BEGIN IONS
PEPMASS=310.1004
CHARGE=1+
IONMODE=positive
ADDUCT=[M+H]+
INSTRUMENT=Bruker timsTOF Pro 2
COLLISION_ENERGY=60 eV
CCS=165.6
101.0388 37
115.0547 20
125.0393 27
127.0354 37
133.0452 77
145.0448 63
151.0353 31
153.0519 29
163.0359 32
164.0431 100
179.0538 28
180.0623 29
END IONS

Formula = C14H13F2N3O3
Smiles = Cc1nc(C(=O)N2CC(O)CC2c2ccc(F)c(F)c2)no1
